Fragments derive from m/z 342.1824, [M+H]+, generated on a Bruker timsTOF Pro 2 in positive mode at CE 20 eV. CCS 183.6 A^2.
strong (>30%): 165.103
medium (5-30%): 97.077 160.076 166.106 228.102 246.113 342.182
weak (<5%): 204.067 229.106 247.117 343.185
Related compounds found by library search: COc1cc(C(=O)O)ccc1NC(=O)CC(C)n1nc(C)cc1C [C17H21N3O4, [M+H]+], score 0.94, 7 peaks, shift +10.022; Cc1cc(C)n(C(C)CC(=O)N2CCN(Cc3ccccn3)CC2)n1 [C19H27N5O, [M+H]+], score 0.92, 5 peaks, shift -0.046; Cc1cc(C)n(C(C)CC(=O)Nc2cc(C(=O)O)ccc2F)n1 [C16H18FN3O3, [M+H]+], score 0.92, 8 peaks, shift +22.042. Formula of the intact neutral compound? C19H23N3O3. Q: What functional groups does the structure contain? carboxylic acid, amide, benzene ring, pyrazole. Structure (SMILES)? Cc1cc(C)n(C(C)CC(=O)N2CCc3cccc(C(=O)O)c3C2)n1.
